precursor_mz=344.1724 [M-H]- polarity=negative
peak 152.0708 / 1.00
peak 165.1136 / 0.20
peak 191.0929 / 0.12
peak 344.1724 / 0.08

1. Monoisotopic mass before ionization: 345.1801
2. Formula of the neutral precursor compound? C17H23N5O3
3. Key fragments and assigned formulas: 191.0929 C9H11N4O-, 165.1136 C8H13N4-, 152.0708 C8H10NO2-
4. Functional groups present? methoxy; urea; benzene ring; pyrimidine
5. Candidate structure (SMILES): COc1cc(NC(=O)Nc2c(C)nc(N(C)C)nc2C)cc(OC)c1
6. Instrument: Orbitrap ID-X
7. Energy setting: NCE 15
